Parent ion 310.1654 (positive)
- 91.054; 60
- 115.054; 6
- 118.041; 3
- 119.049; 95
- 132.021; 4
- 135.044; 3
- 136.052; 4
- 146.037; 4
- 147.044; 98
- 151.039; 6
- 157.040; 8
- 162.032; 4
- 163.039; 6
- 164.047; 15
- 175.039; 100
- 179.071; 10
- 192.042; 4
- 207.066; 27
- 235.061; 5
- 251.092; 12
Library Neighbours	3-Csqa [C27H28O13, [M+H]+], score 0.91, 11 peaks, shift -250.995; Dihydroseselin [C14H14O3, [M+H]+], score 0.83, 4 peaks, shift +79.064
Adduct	[M]+
Formula	C16H24NO5+
Precursor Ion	C16H24NO5+
Fragments	175.039 C10H7O3+, 147.044 C9H7O2+, 119.049 C8H7O+
Class	Phenylpropanoids and polyketides > Cinnamic acids and derivatives > Hydroxycinnamic acids and derivatives
Groups	ester, phenol, methoxy, quaternary ammonium, benzene ring
Smiles	COc1cc(C=CC(=O)OCC[N+](C)(C)C)cc(OC)c1O
Name	sinapine iodide
Reported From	Arabidopsis thaliana, Brassica napus, Isatis quadrialata, Brassica rapa, among others
Instrument	Orbitrap ID-X
Collision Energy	60% (normalized)
